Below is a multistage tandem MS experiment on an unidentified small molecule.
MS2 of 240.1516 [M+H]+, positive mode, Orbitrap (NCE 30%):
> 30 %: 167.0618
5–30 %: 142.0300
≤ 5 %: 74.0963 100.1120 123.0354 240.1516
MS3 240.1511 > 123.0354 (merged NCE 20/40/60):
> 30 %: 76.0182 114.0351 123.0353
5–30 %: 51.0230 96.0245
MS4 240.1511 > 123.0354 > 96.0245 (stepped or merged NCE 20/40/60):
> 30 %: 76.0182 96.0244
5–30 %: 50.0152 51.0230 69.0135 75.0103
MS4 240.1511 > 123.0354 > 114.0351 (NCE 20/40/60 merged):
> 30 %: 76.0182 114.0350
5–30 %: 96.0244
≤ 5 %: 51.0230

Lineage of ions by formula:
C12H19FN3O+ -(C6H15NO)-> C6H4FN2+ -(CHN)-> C5H3FN+
1. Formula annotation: C12H18FN3O
2. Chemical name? Melanin probe-1
3. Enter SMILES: CCN(CC)CCNC(=O)c1ccc(F)cn1
